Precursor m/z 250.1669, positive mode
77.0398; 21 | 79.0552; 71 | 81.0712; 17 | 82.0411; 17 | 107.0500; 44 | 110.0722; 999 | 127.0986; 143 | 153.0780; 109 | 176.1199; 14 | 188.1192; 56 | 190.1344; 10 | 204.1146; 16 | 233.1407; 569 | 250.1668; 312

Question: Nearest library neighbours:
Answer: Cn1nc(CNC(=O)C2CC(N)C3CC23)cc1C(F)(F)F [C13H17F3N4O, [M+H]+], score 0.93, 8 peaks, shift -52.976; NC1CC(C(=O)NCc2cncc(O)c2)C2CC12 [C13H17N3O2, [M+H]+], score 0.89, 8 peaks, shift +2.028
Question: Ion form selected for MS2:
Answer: [M+H]+
Question: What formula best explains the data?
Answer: C12H19N5O
Question: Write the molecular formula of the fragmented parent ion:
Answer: C12H20N5O+
Question: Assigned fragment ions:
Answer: 233.1407 C12H17N4O+, 153.0780 C6H9N4O+, 127.0986 C5H11N4+, 110.0722 C5H8N3+, 107.0500 C7H7O+, 79.0552 C6H7+
Question: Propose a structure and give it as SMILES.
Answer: CCn1ncc(CNC(=O)C2CC(N)C3CC23)n1
Question: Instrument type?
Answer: Bruker timsTOF Pro 2
Question: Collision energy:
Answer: 20 eV
Question: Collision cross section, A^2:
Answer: 165.8
